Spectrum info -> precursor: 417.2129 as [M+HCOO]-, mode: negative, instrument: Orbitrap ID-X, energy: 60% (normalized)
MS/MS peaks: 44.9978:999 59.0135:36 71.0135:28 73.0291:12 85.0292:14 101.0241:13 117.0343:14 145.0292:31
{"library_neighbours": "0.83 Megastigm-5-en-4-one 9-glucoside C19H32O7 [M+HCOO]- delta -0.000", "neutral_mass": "372.2148", "formula": "C19H32O7", "precursor_ion": "C20H33O9-", "smiles": "CC1=CC(=O)CC(C)(C)C1CCC(C)OC1OC(CO)C(O)C(O)C1O", "name": "3,5,5-Trimethyl-4-[3-(beta-D-glucopyranosyloxy)butyl]-2-cyclohexene-1-one"}
